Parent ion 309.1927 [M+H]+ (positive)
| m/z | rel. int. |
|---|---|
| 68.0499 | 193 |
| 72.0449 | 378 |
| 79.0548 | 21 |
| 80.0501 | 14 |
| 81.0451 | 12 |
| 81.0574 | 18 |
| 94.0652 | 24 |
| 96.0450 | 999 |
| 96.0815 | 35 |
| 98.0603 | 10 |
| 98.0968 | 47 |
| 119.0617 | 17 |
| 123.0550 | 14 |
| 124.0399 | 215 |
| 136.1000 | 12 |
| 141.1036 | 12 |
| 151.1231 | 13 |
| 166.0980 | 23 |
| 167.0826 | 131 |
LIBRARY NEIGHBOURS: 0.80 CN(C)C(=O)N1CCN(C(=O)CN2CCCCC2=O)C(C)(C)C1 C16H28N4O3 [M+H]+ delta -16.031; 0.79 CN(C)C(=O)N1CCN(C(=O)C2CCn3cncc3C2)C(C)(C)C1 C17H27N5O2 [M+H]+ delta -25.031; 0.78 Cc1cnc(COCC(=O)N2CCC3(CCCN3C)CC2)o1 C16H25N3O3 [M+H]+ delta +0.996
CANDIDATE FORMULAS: C15H24N4O3 (+1.9 ppm), C14H28O7 (+6.2 ppm), C15H27ClF2N2 (+7.6 ppm); 15 CHNOPSFCl formulas within 10 ppm
FORMULA: C15H24N4O3
FRAGMENTS: 124.0399 C6H6NO2+, 96.0450 C5H6NO+, 72.0449 C3H6NO+
SMILES: Cc1nc(C)c(C(=O)N2CCN(C(=O)N(C)C)CC2(C)C)o1
INSTRUMENT: Bruker timsTOF Pro 2
COLLISION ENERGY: 60 eV
CCS: 167.8
